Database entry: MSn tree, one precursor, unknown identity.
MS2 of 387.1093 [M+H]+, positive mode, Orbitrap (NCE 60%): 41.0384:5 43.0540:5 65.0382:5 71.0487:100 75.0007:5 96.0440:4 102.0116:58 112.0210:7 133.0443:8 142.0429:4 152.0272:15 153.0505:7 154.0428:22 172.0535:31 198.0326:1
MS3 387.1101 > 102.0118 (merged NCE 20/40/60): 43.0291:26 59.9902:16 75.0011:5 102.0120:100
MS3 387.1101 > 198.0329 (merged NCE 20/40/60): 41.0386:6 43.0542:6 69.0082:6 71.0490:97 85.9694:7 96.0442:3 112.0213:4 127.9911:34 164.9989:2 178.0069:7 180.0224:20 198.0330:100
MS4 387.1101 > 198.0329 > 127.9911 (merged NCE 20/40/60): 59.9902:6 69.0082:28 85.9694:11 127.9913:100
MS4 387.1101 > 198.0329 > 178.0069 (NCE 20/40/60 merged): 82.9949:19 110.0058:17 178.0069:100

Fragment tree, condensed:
C16H18F3N4O2S+ -(C14H14F3NO2)-> C2H4N3S+
C16H18F3N4O2S+ -(C9H10F3N)-> C7H8N3O2S+ -(C4H6O)-> C3H2N3OS+
C16H18F3N4O2S+ -(C9H10F3N)-> C7H8N3O2S+ -(H4O)-> C7H4N3OS+
1. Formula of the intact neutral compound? C16H17F3N4O2S
2. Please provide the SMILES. CC(NC(=O)Nc1nnc(C2CCCO2)s1)c1cccc(C(F)(F)F)c1
